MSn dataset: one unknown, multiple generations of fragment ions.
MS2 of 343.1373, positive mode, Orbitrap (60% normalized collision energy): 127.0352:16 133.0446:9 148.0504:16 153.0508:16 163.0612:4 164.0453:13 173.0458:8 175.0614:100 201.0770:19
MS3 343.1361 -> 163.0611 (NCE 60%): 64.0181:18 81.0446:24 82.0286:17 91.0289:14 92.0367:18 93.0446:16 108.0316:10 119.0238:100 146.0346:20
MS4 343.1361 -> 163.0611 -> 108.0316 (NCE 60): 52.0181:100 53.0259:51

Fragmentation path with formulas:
C18H17F2N4O+ -(C11H10F2)-> C7H7N4O+
Fragmented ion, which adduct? [M+H]+
Q: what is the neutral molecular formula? C18H16F2N4O
What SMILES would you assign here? O=c1[nH]cnc2c(N3CCC(c4ccc(F)c(F)c4)CC3)nccc12
